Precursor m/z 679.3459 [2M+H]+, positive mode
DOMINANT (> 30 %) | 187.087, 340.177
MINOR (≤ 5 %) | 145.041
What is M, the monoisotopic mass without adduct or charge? 339.1695. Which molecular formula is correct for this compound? C18H21N5O2. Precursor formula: C36H43N10O4+. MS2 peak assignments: 340.177 C18H22N5O2+, 187.087 C11H11N2O+, 145.041 C8H5N2O+. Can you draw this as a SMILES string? CC(C)n1cnc2cc(C(=O)N3CCCC3c3noc(C)n3)ccc21. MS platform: Bruker timsTOF Pro 2. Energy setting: 20/40/60 eV combined. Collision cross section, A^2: 260.0.
